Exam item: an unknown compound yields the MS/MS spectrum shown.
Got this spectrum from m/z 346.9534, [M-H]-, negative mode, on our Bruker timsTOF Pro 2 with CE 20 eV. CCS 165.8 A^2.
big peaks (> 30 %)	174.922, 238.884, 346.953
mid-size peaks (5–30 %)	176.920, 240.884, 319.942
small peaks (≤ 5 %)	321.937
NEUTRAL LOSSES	CHN (hydrogen cyanide) to 319.942
FORMULA	C11H13BrN2O2S2
SMILES	Cc1cc(S(=O)(=O)NC2(C#N)CC2(C)C)sc1Br
